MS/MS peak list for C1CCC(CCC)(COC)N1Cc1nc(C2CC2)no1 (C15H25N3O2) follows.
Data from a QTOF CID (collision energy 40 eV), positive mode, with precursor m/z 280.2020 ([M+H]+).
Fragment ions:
170.154:34[C10H20NO+] 140.144:33[C9H18N+] 138.128:100[C9H16N+] 128.107:42[C7H14NO+] 113.096:12[C7H13O+] 109.101:10[C8H13+] 96.081:11[C6H10N+]
CCS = 168.2
